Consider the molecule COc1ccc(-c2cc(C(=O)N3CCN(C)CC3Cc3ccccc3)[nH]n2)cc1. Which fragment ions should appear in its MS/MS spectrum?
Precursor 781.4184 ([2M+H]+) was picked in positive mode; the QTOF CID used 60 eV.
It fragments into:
high (> 30 %): 391.212 [C23H27N4O2+], 244.109 [C13H14N3O2+], 201.066 [C11H9N2O2+], 258.124 [C14H16N3O2+]
mid (5–30 %): 191.155 [C12H19N2+], 348.171 [C21H22N3O2+], 189.140 [C12H17N2+], 334.157 [C20H20N3O2+], 117.070 [C9H9+]
low (≤ 5 %): 98.083 [C5H10N2+]
